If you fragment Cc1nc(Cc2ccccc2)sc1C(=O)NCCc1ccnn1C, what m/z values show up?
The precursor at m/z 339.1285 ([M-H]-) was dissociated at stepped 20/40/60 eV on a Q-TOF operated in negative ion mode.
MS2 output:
# dominant
188.0537 339.1324
# intermediate
70.9948 116.0496 188.0862
# minor
117.0457 183.0149
Ion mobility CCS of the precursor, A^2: 211.7
